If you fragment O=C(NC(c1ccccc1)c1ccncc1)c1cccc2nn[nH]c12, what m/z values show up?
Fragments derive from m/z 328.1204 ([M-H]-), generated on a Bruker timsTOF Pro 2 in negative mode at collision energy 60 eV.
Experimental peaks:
88.019:11[C6H2N-] 89.027:28[C6H3N-] 90.036:100[C6H4N-] 102.036:12[C7H4N-] 117.033:46[C8H5O-] 118.041:21[C6H4N3-] 221.073:19 222.067:15
Ion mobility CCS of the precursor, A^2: 182.7
